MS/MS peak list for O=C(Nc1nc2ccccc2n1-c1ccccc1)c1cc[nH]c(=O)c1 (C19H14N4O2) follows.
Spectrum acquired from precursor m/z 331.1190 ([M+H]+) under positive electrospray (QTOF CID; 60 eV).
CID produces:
Major: 257.095, 210.103, 208.088, 94.030. Moderate: 283.098, 258.102, 256.088, 244.087, 236.083, 220.087, 207.081, 194.084, 193.076, 182.085, 168.081, 167.073, 166.066, 133.064, 122.024, 107.061.
